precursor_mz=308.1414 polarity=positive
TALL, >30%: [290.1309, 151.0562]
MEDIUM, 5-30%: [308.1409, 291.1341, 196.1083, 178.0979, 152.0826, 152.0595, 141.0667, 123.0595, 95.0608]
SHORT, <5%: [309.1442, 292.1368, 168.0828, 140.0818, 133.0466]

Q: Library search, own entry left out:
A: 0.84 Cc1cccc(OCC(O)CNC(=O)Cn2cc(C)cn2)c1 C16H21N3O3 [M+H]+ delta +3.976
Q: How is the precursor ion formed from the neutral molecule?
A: [M+H]+
Q: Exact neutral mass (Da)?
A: 307.1332
Q: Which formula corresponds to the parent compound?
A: C15H18FN3O3
Q: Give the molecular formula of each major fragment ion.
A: 290.1309 C15H17FN3O2+, 196.1083 C9H14N3O2+, 178.0979 C9H12N3O+, 151.0562 C9H8FO+, 95.0608 C5H7N2+
Q: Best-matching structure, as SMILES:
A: Cc1cnn(CC(=O)NCC(O)COc2ccc(F)cc2)c1
Q: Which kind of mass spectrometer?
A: Bruker timsTOF Pro 2
Q: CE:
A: 20 eV
Q: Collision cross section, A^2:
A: 169.7
